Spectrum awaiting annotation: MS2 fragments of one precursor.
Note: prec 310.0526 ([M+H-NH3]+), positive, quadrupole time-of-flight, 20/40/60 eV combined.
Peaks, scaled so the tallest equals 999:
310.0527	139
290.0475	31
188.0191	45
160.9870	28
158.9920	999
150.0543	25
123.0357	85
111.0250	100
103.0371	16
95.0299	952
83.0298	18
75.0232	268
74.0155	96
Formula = C12H14F4N2O2S
Smiles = NC1CCC(C(F)(F)F)N(S(=O)(=O)c2ccccc2F)C1
